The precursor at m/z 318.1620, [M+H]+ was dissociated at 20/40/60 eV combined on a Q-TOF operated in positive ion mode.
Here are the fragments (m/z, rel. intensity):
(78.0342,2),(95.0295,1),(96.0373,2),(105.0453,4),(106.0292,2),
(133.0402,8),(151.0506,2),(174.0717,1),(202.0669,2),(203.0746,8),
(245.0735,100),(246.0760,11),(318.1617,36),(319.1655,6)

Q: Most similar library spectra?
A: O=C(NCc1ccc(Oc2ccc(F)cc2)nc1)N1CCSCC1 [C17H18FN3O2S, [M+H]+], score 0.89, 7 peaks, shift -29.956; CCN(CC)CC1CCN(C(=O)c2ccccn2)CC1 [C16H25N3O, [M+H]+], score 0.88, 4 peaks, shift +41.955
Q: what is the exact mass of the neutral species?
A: 317.1540
Q: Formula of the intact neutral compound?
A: C17H20FN3O2
Q: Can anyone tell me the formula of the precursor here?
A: C17H21FN3O2+
Q: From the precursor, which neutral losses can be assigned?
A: C4H11N (diethylamine) to 245.0735
Q: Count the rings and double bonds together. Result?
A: 9
Q: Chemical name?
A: 3,3-diethyl-1-{[6-(4-fluorophenoxy)pyridin-3-yl]methyl}urea
Q: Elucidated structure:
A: CCN(CC)C(=O)NCc1ccc(Oc2ccc(F)cc2)nc1
